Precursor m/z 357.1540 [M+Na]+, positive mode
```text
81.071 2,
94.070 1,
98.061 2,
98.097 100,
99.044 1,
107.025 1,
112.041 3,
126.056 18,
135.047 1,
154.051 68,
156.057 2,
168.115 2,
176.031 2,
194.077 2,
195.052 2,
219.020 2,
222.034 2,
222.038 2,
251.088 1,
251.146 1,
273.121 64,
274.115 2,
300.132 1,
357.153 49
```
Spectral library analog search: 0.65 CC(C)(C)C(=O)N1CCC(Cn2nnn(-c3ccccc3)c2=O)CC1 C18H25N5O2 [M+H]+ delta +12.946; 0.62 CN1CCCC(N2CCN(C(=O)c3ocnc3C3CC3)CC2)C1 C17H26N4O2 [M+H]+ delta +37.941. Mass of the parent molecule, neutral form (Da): 334.1641. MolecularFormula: C16H22N4O4. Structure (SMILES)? Cc1nc(C2(NC(=O)CCN3C(=O)CCC3=O)CCCCC2)no1. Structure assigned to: 3-(2,5-dioxopyrrolidin-1-yl)-N-[1-(5-methyl-1,2,4-oxadiazol-3-yl)cyclohexyl]propanamide. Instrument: Bruker timsTOF Pro 2. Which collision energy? 40 eV. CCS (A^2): 181.2.
